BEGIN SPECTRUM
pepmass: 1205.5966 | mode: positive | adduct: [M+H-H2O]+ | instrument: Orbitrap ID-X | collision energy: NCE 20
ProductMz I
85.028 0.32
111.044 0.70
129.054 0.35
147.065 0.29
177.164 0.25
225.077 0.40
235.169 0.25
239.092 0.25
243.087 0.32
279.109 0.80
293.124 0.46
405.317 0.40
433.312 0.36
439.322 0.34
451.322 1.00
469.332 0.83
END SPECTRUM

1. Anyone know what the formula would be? C58H94O27
2. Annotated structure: CC1OC(OC2C(O)COC(OC3C(C)OC(OC4C(OC(=O)C56CCC(C)(C)CC5C5=CCC7C8(C)CC(O)C(OC9OC(CO)C(O)C(O)C9O)C(C)(CO)C8C(O)CC7(C)C5(C)CC6)OCC(O)C4O)C(O)C3O)C2O)C(O)C(O)C1O
3. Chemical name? Mi-saponin A
4. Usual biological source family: Sapotaceae
